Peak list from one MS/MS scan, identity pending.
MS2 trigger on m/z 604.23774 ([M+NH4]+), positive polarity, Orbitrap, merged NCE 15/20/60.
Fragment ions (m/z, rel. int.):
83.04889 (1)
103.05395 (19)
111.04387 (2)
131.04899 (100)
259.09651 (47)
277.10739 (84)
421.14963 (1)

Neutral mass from [M+NH4]+: 604.23774 - 18.0338 = 586.2039 Da.
How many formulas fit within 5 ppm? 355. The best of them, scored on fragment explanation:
C29H29F3N4O6 0.0 ppm, 100%
C27H26N10O6 +0.4 ppm, 100%
C30H34O12 -1.9 ppm, 100%
Equal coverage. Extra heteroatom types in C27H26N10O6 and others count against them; C30H34O12 stands (-1.9 ppm, RDBE 14).
Can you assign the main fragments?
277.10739 C15H17O5+, loss of C15H21NO7
259.09651 C15H15O4+, loss of C15H23NO8
131.04899 C9H7O+, loss of C21H31NO11
103.05395 C8H7+, loss of C22H31NO12
Substructure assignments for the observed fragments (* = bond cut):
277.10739 *C1OC(C)C(O)C(O)C1OC(=O)C=Cc1ccccc1
Chemical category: Cinnamic acids and derivatives / Cinnamic acid esters
We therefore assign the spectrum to CC1OC(OCC2OC(OC(=O)C=Cc3ccccc3)C(O)C(O)C2O)C(OC(=O)C=Cc2ccccc2)C(O)C1O, a compound of formula C30H34O12.
